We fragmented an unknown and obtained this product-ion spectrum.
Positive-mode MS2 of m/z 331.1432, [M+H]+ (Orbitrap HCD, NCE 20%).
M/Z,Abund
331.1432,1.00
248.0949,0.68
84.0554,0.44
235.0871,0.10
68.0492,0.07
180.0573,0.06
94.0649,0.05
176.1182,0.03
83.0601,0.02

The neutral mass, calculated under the [M+H]+ assumption, is 331.1432 - 1.0073 = 330.1359 Da.
Only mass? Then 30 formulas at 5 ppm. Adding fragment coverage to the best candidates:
C16H19ClN6 -0.1 ppm, 100%
C11H16F2N8O2 -1.5 ppm, 100%
C14H15FN8O +1.9 ppm, 100%
Equal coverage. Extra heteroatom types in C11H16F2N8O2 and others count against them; C16H19ClN6 stands (-0.1 ppm, RDBE 10).
The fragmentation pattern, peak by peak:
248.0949 C13H15ClN3+, loss of C3H5N3
235.0871 C12H14ClN3+, loss of C4H6N3
94.0649 C6H8N+, loss of C10H12ClN5
84.0554 C3H6N3+, loss of C13H14ClN3
Structural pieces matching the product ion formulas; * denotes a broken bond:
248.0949 *CNc1cnn(-c2ccccc2Cl)c1C(C)C
235.0871 *Nc1cnn(-c2ccccc2Cl)c1C(C)C
84.0554 *c1cnnn1C
Pretty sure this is CC(C)c1c(NCc2cnnn2C)cnn1-c1ccccc1Cl - formula checks out as C16H19ClN6.
